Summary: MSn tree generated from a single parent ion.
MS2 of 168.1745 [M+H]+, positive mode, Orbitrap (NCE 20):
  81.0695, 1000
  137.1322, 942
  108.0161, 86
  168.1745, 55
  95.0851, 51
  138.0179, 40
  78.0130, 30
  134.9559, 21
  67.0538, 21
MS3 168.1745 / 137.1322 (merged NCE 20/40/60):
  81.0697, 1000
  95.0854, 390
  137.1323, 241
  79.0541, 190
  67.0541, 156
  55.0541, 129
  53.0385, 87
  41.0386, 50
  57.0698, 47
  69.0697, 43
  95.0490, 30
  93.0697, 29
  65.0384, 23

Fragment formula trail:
C11H22N+, minus CH5N gives C10H17+
{"formula": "C11H21N", "class": "Monoterpenoids", "np_class": "Terpenoids / Monoterpenoids / Camphane monoterpenoids", "smiles": "CC1(C)C2CCC(C2)C1(C)NC", "name": "N,2,3,3-tetramethylbicyclo[2.2.1]heptan-2-amine", "reported_from": "Wettsteinia inversa"}
